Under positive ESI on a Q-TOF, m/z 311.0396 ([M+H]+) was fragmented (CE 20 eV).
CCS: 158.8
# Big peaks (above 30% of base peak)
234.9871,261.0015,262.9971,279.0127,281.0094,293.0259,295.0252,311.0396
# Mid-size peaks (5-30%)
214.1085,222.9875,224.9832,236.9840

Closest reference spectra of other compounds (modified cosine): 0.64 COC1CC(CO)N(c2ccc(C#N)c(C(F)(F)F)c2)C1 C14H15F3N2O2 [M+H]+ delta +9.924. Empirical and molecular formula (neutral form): C13H15BrN2O2. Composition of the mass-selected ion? C13H16BrN2O2+. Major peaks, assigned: 293.0259 C13H14BrN2O+, 279.0127 C12H12BrN2O+, 261.0015 C12H10BrN2+, 234.9871 C10H8BrN2+, 222.9875 C9H8BrN2+, 214.1085 C13H14N2O+. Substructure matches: alcohol, methoxy, aniline nitrogen, nitrile, benzene ring, pyrrolidine, aryl bromide. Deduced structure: COC1CC(CO)N(c2ccc(C#N)cc2Br)C1. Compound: 3-bromo-4-[(2S,4S)-2-(hydroxymethyl)-4-methoxypyrrolidin-1-yl]benzonitrile.
